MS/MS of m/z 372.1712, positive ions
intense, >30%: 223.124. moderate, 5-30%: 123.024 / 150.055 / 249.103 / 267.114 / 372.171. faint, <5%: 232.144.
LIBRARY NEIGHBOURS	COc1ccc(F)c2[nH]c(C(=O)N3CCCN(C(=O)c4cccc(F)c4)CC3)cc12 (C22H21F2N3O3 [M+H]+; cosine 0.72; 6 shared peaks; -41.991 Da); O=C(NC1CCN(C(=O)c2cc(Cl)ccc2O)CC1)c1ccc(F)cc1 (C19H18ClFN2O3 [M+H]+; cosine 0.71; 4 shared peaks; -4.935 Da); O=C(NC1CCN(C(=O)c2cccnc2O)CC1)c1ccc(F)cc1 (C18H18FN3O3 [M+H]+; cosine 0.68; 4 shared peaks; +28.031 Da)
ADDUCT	[M+H]+
NEUTRAL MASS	371.1645
FORMULA	C20H22FN3O3
GROUPS	amide; methoxy; urea; benzene ring; aryl fluoride
SMILES	COc1ccccc1NC(=O)N1CCCN(C(=O)c2cccc(F)c2)CC1
INSTRUMENT	Orbitrap ID-X
COLLISION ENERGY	NCE 15%
